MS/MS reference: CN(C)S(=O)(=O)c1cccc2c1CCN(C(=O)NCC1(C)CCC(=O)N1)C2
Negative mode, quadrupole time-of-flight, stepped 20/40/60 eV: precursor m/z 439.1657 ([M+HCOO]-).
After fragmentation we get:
# ≤ 5 %
196.044 [C9H10NO2S-],195.035,127.087 [C6H11N2O-]
# 5–30 %
439.164,239.086 [C11H15N2O2S-]
# > 30 %
393.160 [C18H25N4O4S-],153.067 [C7H9N2O2-]
CCS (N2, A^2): 195.4
